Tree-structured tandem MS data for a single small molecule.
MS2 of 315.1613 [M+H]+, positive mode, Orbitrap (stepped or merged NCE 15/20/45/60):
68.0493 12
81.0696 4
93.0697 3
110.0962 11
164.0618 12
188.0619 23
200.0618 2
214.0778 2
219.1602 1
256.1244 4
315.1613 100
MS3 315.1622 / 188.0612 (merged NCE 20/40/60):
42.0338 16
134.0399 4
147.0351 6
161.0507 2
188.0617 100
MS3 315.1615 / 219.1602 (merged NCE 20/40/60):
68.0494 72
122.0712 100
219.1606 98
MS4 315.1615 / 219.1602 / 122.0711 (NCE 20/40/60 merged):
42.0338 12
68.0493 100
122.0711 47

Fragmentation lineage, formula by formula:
C17H20FN4O+, minus C7H13NO gives C10H7FN3+
{"formula": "C17H19FN4O", "smiles": "c1(N2C(C)CC3CN(C(C)=O)CC32)ncnc2cc(F)ccc12", "name": "1-[1-(7-fluoroquinazolin-4-yl)-2-methyl-octahydropyrrolo[2,3-c]pyrrol-5-yl]ethan-1-one"}
